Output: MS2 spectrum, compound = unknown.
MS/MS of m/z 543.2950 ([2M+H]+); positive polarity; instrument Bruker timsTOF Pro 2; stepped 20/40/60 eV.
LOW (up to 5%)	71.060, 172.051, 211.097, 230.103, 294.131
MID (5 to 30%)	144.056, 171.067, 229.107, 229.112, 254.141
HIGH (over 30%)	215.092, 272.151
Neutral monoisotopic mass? 271.1433. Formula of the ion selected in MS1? C28H35N10O2+. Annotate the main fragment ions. 272.151 C14H18N5O+; 254.141 C14H16N5+; 215.092 C11H11N4O+; 171.067 C9H7N4+; 144.056 C8H6N3+. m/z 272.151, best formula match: C14H18N5O+. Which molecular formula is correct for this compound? C14H17N5O. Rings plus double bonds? 9. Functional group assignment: amide, secondary amine, pyridine, piperazine, pyrazole. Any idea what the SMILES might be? CC1CN(C(=O)c2cc(-n3cccn3)ccn2)CCN1.
